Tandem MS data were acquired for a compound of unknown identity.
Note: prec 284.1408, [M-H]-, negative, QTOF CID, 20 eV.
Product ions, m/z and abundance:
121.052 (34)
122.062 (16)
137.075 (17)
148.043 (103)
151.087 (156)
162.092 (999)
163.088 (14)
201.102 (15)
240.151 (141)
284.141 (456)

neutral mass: 285.1477
precursor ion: C16H18N3O2-
formula: C16H19N3O2
groups: amide; benzene ring; pyrazole
smiles: CCc1cc(C(=O)N2CC(C)Oc3cc(C)ccc32)[nH]n1
name: 4-(3-ethyl-1H-pyrazole-5-carbonyl)-2,7-dimethyl-3,4-dihydro-2H-1,4-benzoxazine
